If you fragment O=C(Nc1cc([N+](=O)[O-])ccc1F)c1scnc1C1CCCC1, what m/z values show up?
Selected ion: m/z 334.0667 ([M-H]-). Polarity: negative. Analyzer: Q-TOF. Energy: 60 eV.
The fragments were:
strong (>30%): 123.027 125.043 133.016
medium (5-30%): 96.004 117.021 121.011 122.024 163.015 227.030
weak (<5%): 89.026 105.021 153.030 158.024 192.048 194.061 222.057
Collision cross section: 186.5
